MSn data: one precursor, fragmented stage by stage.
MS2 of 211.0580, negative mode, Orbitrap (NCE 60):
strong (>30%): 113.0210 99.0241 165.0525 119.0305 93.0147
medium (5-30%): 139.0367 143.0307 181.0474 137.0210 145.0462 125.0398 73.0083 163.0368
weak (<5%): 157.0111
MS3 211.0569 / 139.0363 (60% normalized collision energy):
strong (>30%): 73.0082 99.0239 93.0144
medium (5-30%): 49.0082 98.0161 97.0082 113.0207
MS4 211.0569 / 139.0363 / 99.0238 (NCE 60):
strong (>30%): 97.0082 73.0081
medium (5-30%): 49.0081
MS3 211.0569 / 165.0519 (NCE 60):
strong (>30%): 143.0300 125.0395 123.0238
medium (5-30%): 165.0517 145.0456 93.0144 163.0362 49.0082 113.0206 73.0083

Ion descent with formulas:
C11H9F2O2-, minus C3H4O2 gives C8H5F2-, minus F2H2 gives C8H3-
C11H9F2O2-, minus CH2O2 gives C10H7F2-
Q: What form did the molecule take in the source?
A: [M-H]-
Q: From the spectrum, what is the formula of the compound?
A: C11H10F2O2
Q: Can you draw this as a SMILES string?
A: CC1(c2ccc(F)c(F)c2)CC1C(=O)O
Q: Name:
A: 2-(3,4-difluorophenyl)-2-methylcyclopropane-1-carboxylic acid
